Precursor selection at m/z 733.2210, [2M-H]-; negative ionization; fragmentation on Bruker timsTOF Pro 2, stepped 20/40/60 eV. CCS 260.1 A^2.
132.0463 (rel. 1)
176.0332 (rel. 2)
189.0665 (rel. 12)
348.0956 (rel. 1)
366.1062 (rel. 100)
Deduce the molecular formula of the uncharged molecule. C17H16F3N3O3. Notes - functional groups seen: amide, benzene ring, pyridine, trifluoromethyl. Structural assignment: CNC(=O)c1ccc(C)c(NC(=O)c2ccnc(OCC(F)(F)F)c2)c1. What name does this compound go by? N-[2-methyl-5-(methylcarbamoyl)phenyl]-2-(2,2,2-trifluoroethoxy)pyridine-4-carboxamide.
